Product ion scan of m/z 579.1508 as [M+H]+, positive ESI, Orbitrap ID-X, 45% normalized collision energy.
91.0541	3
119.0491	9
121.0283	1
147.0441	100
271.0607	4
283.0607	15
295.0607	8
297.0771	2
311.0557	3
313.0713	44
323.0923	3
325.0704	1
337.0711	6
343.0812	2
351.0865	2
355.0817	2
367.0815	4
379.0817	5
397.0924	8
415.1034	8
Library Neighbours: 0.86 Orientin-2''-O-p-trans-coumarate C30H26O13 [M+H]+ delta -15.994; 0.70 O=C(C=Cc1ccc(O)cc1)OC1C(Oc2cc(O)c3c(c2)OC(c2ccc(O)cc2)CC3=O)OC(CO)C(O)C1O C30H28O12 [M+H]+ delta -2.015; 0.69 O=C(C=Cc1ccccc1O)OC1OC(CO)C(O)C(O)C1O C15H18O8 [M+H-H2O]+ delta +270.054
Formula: C30H26O12
Fragments: 415.1034 C21H19O9+; 397.0924 C21H17O8+; 337.0711 C19H13O6+; 313.0713 C17H13O6+; 295.0607 C17H11O5+; 283.0607 C16H11O5+; 147.0441 C9H7O2+; 119.0491 C8H7O+
Diagnostic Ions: 147.0441 = coumaroyl acylium
Class: Phenylpropanoids and polyketides / Flavonoids
Smiles: O=c1cc(-c2ccc(O)cc2)oc2c(C3OC(CO)C(O)C(O)C3OC(=O)C=Cc3ccc(O)cc3)c(O)cc(O)c12
Name: Vitexin 2''-O-p-coumarate
Main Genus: Trigonella
